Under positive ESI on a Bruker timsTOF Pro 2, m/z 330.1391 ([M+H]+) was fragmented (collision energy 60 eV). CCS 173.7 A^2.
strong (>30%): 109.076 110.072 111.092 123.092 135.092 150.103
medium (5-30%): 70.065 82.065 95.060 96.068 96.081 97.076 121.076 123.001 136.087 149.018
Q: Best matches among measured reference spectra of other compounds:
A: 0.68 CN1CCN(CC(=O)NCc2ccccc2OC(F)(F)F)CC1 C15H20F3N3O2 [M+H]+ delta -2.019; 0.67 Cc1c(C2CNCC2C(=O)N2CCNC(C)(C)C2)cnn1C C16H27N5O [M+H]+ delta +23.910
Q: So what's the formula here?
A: C16H19N5OS
Q: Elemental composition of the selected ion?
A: C16H20N5OS+
Q: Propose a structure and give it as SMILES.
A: Cc1nc2n(c1C)CCN(CCC(=O)Nc1sccc1C#N)C2
